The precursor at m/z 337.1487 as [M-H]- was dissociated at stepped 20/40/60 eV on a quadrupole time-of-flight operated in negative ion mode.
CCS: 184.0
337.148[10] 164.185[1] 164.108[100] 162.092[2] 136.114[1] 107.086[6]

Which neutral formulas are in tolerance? C11H18N10O3 (-1.1 ppm), C16H20F2N4O2 (+1.6 ppm), C13H24ClF5N2 (+3.4 ppm), C14H26O9 (-5.0 ppm), C14H19F5N4 (+8.8 ppm); 47 CHNOPSFCl formulas within 10 ppm. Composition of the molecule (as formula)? C16H20F2N4O2. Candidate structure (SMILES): c1nn(CC(F)F)cc1NC(=O)N1CCCCCC1c1ccco1.
